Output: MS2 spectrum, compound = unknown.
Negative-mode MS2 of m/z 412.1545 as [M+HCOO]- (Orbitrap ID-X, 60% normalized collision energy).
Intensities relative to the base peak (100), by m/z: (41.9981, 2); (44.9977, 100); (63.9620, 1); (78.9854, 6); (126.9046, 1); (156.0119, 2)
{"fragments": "78.9854 CH3O2S-", "formula": "C17H25N3O4S", "rdbe": "7", "smiles": "CC(C)CNC(=O)C1CCN(C(=O)c2ccc(S(C)(=O)=O)nc2)CC1"}
